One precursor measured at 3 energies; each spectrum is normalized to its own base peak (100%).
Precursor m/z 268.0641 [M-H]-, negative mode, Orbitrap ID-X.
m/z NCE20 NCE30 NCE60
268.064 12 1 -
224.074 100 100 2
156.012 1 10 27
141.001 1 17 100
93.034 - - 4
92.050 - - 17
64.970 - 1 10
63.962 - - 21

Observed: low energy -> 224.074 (C11H14NO2S-) base peak; high energy -> 141.001 (C6H5O2S-) base peak.
Q: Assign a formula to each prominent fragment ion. 224.074 C11H14NO2S-, 156.012 C6H6NO2S-, 141.001 C6H5O2S-, 92.050 C6H6N-, 64.970 HO2S-, 63.962 O2S-. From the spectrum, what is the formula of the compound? C12H15NO4S. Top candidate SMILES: C1(C(=O)O)CCCN(S(=O)(=O)c2ccccc2)C1.
